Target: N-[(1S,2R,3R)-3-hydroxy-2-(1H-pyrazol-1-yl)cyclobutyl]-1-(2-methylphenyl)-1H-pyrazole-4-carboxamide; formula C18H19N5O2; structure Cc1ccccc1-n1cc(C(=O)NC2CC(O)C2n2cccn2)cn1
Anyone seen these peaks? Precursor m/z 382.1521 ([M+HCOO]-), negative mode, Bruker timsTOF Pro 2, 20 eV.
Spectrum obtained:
high | 135.057 [C7H7N2O-] 200.083 [C11H10N3O-] 336.147 [C18H18N5O2-]
mid | 173.072 [C10H9N2O-] 226.099 [C13H12N3O-] 318.137 [C18H16N5O-]
low | 157.078 [C10H9N2-]
CCS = 194.8
